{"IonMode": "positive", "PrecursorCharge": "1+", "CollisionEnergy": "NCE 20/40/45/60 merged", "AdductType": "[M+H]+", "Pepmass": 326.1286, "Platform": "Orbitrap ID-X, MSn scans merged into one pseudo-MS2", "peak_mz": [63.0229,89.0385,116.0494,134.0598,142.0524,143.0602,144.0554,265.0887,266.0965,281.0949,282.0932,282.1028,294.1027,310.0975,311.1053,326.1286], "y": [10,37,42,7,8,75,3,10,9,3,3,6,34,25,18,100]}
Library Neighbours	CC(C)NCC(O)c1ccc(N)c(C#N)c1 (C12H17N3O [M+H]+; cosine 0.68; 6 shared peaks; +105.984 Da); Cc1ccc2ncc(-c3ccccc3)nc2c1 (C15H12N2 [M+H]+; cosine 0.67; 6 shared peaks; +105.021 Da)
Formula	C21H15N3O
Fragments	311.1053 C20H13N3O+; 310.0975 C20H12N3O+; 294.1027 C20H12N3+; 282.1028 C19H12N3+
Name	1-(2-methoxynaphthalen-1-yl)-[1,2,4]triazolo[4,3-a]quinoline
Smiles	COc1ccc2ccccc2c1-c1nnc2ccc3ccccc3n12
